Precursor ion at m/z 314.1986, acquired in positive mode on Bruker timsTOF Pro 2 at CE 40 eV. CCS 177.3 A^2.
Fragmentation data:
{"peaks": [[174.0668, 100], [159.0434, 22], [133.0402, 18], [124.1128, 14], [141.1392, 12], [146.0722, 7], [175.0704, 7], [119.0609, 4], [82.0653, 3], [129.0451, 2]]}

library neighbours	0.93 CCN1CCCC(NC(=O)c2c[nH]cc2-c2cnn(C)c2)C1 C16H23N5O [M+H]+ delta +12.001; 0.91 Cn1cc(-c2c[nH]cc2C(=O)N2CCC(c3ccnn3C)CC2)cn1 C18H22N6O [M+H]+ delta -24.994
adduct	[M+H]+
neutral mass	313.1903
candidate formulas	C15H28N3O2P (-1.9 ppm), C17H23N5O (+3.4 ppm), C13H28FNO6 (+4.0 ppm); 15 CHNOPSFCl formulas within 10 ppm
formula	C17H23N5O
rdbe	9
smiles	CC1CN(C2CC2)CC1NC(=O)c1c[nH]cc1-c1cnn(C)c1
